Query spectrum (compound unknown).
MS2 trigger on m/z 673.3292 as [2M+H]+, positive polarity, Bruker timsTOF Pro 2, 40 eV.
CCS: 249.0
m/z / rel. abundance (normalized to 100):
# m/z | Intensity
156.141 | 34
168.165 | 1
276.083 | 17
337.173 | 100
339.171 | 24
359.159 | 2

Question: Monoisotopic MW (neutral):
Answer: 336.1605
Question: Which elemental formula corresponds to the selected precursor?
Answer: C36H51Cl2N4O4+
Question: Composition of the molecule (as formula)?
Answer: C18H25ClN2O2
Question: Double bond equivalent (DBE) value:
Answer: 7
Question: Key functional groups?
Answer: methoxy; urea; benzene ring; aryl chloride
Question: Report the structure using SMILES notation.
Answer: COCC1(C2CCC2)CN(C(=O)NCCc2ccccc2Cl)C1
